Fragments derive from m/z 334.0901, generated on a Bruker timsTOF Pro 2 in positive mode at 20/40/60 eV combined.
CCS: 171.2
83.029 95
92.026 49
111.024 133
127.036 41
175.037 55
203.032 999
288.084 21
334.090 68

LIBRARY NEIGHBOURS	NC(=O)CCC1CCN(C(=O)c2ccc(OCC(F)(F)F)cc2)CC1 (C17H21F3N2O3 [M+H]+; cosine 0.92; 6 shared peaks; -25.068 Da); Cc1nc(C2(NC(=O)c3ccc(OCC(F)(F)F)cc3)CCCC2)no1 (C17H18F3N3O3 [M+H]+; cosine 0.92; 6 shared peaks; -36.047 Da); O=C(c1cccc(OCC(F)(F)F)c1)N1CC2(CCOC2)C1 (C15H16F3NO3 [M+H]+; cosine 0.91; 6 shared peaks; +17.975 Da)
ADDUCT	[M+H]+
NEUTRAL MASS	333.0824
CANDIDATE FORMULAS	C13H15N7S2 (-0.6 ppm), C14H14F3NO5 (+1.2 ppm), C20H12FNO3 (+8.1 ppm), C7H15Cl2F2N9 (+9.8 ppm); 77 CHNOPSFCl formulas within 10 ppm
FORMULA	C14H14F3NO5
PRECURSOR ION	C14H15F3NO5+
FRAGMENTS	203.032 C9H6F3O2+; 175.037 C8H6F3O+; 127.036 C7H5F2+; 92.026 C6H4O+
GROUPS	carboxylic acid, amide, benzene ring, morpholine, trifluoromethyl
SMILES	O=C(O)C1CN(C(=O)c2ccc(OCC(F)(F)F)cc2)CCO1
